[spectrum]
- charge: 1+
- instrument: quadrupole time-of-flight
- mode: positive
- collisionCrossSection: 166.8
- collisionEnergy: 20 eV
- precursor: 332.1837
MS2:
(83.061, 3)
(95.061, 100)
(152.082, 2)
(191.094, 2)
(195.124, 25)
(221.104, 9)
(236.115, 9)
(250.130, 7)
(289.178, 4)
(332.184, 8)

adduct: [M+H]+
neutral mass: 331.1757
precursor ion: C15H22N7O2+
formula: C15H21N7O2
groups: methoxy; aniline nitrogen; urea; piperazine; pyrazole; pyrimidine
smiles: C(=O)(NCc1cnn(C)c1)N1CCN(c2nccc(OC)n2)CC1
